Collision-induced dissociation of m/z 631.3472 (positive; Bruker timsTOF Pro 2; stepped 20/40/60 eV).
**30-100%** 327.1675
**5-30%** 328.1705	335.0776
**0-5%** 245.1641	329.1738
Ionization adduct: [2M+Na]+
Proposed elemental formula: C17H24N2O3
Annotated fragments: 327.1675 C17H24N2NaO3+
Annotation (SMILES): COC(=O)C(NCC(=O)N1CCc2ccccc21)C(C)(C)C
Known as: methyl 2-{[2-(2,3-dihydro-1H-indol-1-yl)-2-oxoethyl]amino}-3,3-dimethylbutanoate
